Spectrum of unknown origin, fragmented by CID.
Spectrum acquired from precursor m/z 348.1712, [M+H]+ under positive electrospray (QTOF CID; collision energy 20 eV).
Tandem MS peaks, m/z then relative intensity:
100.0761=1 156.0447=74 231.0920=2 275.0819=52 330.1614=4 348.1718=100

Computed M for [M+H]+: 348.1712 - 1.0073 = 347.1639
51 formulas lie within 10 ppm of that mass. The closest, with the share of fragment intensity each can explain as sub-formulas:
C21H21N3O2 +1.6 ppm, 100%
C18H22FN3O3 -1.7 ppm, 60%
C19H26NO3P -3.2 ppm, 60%
C16H22ClN7 +4.0 ppm, 95%
C14H18FN9O +6.0 ppm, 97%
Fragments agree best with C21H21N3O2, which has 13 rings plus double bonds and a +1.6 ppm error.
Main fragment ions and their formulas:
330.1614 C21H20N3O+, loss of water (H2O)
275.0819 C17H11N2O2+, loss of diethylamine (C4H11N)
156.0447 C10H6NO+, loss of C11H16N2O
Which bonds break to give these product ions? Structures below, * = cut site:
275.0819 *C(=O)c1ccc(NC(=O)c2cccc3cccnc23)cc1
156.0447 *C(=O)c1cccc2cccnc12
Conclusion: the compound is CCN(CC)C(=O)c1ccc(NC(=O)c2cccc3cccnc23)cc1, formula C21H21N3O2.
